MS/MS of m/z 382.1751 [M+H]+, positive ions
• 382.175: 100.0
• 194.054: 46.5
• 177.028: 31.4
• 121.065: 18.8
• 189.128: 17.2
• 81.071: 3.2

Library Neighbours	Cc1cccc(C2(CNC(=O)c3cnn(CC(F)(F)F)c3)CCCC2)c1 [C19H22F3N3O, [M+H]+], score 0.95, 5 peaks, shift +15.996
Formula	C19H22F3N3O2
Precursor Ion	C19H23F3N3O2+
Fragments	194.054 C6H7F3N3O+, 177.028 C6H4F3N2O+, 121.065 C8H9O+, 81.071 C6H9+
Smiles	C(n1cc(C(=O)NCC2(c3cccc(OC)c3)CCCC2)cn1)C(F)(F)F
Instrument	Bruker timsTOF Pro 2
Collision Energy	20 eV
Ccs	186.8
